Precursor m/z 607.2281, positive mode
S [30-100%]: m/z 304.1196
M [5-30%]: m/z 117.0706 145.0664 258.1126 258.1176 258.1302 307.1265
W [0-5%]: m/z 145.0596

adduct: [2M+H]+
neutral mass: 303.1107
formula: C16H17NO5
smiles: c1ccc2oc(C(C)C(=O)N3CCOC(C(=O)O)C3)cc2c1
instrument: Bruker timsTOF Pro 2
collision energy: 20/40/60 eV combined
ccs: 218.6
